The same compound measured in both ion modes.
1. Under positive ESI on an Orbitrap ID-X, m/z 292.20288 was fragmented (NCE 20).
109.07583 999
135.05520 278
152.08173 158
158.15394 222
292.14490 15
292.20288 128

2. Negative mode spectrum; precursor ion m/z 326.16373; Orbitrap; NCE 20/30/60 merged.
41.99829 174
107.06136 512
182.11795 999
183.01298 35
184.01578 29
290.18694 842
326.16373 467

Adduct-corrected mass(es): 291.1956 from 292.20288 as [M+H]+; 291.1943 from 326.16373 as [M+Cl]-.
FORMULA	C16H25N3O2
FRAGMENTS	from the [M+H]+ precursor, 158.15394 C9H20NO+; 152.08173 C7H10N3O+; 135.05520 C7H7N2O+; 109.07583 C6H9N2+
SMILES	Cc1cnccc1NC(=O)NC(C)(CO)C1CCCCC1
